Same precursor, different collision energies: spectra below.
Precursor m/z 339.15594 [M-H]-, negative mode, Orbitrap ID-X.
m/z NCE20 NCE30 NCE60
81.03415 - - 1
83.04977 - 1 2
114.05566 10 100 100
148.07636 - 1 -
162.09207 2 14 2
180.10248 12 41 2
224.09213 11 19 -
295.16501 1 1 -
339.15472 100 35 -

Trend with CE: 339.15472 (C16H23N2O6-) dominant early, 114.05566 (C5H8NO2-) dominant late.
Fragments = 224.09213 C11H14NO4-; 180.10248 C10H14NO2-; 162.09207 C10H12NO-; 114.05566 C5H8NO2-
Formula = C16H24N2O6
Smiles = O=C(O)C1CCCN1C(=O)CCCCC(=O)N1CCCC1C(=O)O
Name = Miridesap
